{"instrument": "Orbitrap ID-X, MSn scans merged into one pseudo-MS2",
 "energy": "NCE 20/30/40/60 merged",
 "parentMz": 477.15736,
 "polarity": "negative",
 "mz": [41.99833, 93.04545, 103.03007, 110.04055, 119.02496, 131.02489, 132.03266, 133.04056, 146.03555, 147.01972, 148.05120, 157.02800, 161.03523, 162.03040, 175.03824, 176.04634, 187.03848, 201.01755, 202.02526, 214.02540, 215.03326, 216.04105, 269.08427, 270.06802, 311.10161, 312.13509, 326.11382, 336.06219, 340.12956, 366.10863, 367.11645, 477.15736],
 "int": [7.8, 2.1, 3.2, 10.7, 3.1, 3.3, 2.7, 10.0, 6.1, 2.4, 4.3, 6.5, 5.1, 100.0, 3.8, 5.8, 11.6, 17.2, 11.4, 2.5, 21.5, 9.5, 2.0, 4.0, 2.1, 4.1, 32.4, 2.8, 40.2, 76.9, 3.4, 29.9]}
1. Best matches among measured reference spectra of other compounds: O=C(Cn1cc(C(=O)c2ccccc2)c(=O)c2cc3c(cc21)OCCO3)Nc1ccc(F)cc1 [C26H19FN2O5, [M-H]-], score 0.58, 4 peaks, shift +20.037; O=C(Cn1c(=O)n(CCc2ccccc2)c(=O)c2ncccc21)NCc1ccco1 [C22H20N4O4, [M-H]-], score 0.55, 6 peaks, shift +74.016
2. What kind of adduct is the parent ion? [M-H]-
3. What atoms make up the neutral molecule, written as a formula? C25H23FN4O5
4. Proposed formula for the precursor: C25H22FN4O5-
5. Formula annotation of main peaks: 366.10863 C19H16N3O5-, 340.12956 C18H18N3O4-, 326.11382 C17H16N3O4-, 215.03326 C10H5N3O3-, 162.03040 C7H4N3O2-
6. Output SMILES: c1(=O)c2ncccc2n(CC(=O)Nc2ccc(F)cc2)c(=O)n1CCc1ccc(OC)c(OC)c1
